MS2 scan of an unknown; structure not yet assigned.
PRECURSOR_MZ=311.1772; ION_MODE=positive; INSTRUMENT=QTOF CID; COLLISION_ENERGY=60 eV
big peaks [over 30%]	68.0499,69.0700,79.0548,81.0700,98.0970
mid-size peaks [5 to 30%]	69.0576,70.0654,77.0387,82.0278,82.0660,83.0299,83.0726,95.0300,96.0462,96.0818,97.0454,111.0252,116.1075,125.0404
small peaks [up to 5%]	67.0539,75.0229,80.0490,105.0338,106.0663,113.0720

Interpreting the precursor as [M+H]+ gives M = 311.1772 - 1.0073, i.e. 310.1699 Da.
Neutral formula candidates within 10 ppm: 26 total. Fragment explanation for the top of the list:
C16H23FN2O3 +2.1 ppm, 100%
C19H22N2O2 +5.8 ppm, 92%
C14H20F2N6 -5.9 ppm, 95%
Note: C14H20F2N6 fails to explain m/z 111.0252, but C16H23FN2O3 accounts for it as C6H4FO+.
Top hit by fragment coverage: C16H23FN2O3 [+2.1 ppm, RDBE 6]
Diagnostic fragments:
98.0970 C6H12N+, loss of C10H12FNO3
81.0700 C6H9+, loss of C10H15FN2O3
79.0548 C6H7+, loss of C10H17FN2O3
69.0700 C5H9+, loss of C11H15FN2O3
68.0499 C4H6N+, loss of C12H18FNO3
Fragment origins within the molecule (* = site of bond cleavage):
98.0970 *C(C)C1CCN(*)C1
79.0548 *c1ccc(*)cc1
68.0499 *C1CCN(*)C1
In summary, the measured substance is CC(COc1ccc(F)cc1)NC(=O)N1CCC(C(C)O)C1, of composition C16H23FN2O3.
Mirror-image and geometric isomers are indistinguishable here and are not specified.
